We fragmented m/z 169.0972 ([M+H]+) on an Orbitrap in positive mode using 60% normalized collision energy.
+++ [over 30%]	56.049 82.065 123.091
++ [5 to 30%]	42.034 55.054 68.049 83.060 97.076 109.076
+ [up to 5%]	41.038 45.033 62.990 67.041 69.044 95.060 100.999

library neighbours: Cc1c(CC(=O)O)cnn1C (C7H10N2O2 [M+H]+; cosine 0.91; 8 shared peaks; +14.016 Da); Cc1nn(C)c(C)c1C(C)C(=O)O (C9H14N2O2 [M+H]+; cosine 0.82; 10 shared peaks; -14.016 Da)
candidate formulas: C8H12N2O2 (+0.3 ppm)
formula: C8H12N2O2
fragments: 123.091 C7H11N2+; 109.076 C6H9N2+; 97.076 C5H9N2+
smiles: Cc1nn(C)c(C)c1CC(=O)O
